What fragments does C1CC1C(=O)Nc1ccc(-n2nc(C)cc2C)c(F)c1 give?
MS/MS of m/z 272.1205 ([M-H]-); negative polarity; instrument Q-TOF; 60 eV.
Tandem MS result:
> 30 % | 196.052 174.047 169.064 147.037 135.036
5–30 % | 242.071 203.067 203.062 195.042 189.071 184.088 148.046
Ion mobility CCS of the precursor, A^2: 184.8
